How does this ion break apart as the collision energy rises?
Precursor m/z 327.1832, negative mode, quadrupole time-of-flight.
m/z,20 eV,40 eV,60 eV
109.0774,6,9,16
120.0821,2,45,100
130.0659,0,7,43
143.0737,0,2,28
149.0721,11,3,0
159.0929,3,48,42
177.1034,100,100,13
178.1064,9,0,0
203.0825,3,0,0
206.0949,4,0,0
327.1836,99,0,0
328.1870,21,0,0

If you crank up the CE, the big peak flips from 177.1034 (C10H13N2O-) to 120.0821 (C8H10N-).
1. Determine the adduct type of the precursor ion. [M-H]-
2. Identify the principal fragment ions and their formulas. 177.1034 C10H13N2O-; 159.0929 C10H11N2-; 149.0721 C8H9N2O-; 143.0737 C10H9N-; 130.0659 C9H8N-; 120.0821 C8H10N-; 109.0774 C6H9N2-
3. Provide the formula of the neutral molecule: C18H24N4O2
4. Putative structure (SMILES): Cc1cccc(C)c1NC(=O)CNC(=O)Cn1ccnc1C(C)C
